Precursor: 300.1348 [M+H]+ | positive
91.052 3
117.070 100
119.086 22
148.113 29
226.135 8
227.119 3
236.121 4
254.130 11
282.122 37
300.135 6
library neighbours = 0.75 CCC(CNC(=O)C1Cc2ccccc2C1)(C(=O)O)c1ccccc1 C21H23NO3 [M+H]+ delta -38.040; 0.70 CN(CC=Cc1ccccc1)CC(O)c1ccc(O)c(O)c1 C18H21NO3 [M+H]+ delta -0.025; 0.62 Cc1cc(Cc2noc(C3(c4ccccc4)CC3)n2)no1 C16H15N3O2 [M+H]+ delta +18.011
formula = C16H17N3O3
fragments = 254.130 C15H16N3O+; 226.135 C14H16N3+; 148.113 C10H14N+; 119.086 C9H11+; 117.070 C9H9+
smiles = Cc1ccc(C)c(CN(C)C(=O)c2cnc(C(=O)O)cn2)c1
instrument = Bruker timsTOF Pro 2
collision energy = 20 eV
ccs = 164.6
